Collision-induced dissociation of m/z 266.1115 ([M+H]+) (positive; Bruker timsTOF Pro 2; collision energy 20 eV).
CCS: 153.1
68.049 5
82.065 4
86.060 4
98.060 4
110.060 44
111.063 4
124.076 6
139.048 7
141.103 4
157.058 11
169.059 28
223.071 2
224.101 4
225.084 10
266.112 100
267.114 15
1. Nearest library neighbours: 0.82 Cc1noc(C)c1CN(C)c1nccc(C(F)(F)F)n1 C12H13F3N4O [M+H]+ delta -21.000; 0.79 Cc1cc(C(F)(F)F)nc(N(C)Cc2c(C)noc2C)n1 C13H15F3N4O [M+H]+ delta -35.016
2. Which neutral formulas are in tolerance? C10H14F3N3O2 (+1.6 ppm), C13H16FN3S (-2.5 ppm), C13H13F2N3O (+5.9 ppm), C10H17F2N3OS (-6.9 ppm), C12H15N3O4 (-7.7 ppm); 14 CHNOPSFCl formulas within 10 ppm
3. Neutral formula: C10H14F3N3O2
4. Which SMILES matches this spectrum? Cc1noc(C)c1CN(C)C(=O)NCC(F)(F)F
